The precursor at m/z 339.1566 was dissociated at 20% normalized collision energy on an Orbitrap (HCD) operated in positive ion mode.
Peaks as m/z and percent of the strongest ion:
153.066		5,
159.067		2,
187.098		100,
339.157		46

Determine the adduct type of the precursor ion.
[M+H]+
Proposed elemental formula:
C17H18N6O2
Groups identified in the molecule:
amide, pyridine, pyrrolidine, pyrimidine
Q: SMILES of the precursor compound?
CNC(=O)c1cc(OC2CCN(c3ncnc4[nH]ccc34)C2)ccn1
